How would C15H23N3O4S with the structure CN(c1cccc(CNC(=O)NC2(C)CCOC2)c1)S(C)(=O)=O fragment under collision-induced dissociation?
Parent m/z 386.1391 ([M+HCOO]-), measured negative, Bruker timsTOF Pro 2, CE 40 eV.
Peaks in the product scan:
76.970 53 CHO2S-
159.056 15 C9H7N2O-
161.045 10
161.070 70
178.052 7
239.050 3 C10H11N2O3S-
262.155 100 C14H20N3O2-
263.164 11
Ion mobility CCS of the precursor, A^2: 199.1
